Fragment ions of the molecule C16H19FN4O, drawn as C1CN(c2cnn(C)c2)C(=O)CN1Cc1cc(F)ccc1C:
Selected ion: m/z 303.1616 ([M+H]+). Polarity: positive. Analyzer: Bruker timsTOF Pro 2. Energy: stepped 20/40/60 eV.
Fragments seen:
123.061 100
275.167 24
303.162 17
103.055 16
77.039 15
124.088 9
110.072 7
138.103 7
193.109 4
97.045 4
244.125 3
166.103 3
CCS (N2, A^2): 176.6
